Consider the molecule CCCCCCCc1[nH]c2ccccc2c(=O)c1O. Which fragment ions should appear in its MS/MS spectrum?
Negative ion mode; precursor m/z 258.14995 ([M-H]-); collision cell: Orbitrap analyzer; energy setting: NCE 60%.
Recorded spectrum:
131.03777	2	C8H5NO-
159.03275	13	C9H5NO2-
173.04840	100	C10H7NO2-
174.05623	3	C10H8NO2-
186.05632	11	C11H8NO2-
187.06416	2	C11H9NO2-
258.15048	28	C16H20NO2-
